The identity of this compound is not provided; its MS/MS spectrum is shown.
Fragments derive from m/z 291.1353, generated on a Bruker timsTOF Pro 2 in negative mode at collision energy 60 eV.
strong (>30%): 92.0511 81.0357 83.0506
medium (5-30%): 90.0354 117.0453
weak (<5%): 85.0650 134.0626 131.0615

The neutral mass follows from [M-H]- as 291.1353 + 1.0073 = 292.1426 Da.
10 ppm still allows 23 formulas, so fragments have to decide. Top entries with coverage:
C15H20N2O4 +0.9 ppm, 100%
C8H20N8O2S -1.4 ppm, 95%
C13H17FN6O -7.6 ppm, 100%
Tie-break: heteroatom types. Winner C15H20N2O4 (+0.9 ppm, RDBE 7); runner-up C13H17FN6O needs more element kinds.
Explained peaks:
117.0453 C7H5N2-, loss of C8H14O4
92.0511 C6H6N-, loss of C9H13NO4
90.0354 C6H4N-, loss of C9H15NO4
83.0506 C5H7O-, loss of C10H12N2O3
81.0357 C5H5O-, loss of C10H14N2O3
Matched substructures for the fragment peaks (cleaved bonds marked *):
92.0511 *c1ccc(*)c(C)n1
90.0354 *c1ccc(*)c(C)n1
83.0506 *OC1CCCC1
Best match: Cc1nc(C(=O)NCCOC2CCCC2)ccc1C(=O)O [C15H20N2O4]
